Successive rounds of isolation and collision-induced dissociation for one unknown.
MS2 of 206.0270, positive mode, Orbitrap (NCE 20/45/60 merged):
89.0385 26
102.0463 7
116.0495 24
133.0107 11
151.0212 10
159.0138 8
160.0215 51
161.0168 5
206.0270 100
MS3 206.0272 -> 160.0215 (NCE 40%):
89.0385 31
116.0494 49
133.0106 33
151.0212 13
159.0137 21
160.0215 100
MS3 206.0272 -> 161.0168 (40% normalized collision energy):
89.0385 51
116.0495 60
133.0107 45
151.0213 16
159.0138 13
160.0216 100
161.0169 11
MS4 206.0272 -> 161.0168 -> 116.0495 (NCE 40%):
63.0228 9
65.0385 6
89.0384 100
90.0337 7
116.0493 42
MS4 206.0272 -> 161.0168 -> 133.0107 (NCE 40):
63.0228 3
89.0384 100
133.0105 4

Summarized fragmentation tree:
C10H8NO2S+ -(CH2O2)-> C9H6NS+
Adduct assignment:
[M+H]+
Candidate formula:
C10H7NO2S
Proposed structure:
O=C(O)c1nc(-c2ccccc2)cs1
Record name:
4-PHENYLTHIAZOLE-2-CARBOXYLIC ACID
